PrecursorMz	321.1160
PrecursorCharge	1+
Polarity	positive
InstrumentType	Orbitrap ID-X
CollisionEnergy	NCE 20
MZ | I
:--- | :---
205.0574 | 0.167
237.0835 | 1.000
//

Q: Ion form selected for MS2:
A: [M+H]+
Q: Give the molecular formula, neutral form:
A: C15H14F2N4O2
Q: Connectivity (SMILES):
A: COC1CC(c2nnc(C)o2)N(c2c(F)cc(C#N)cc2F)C1
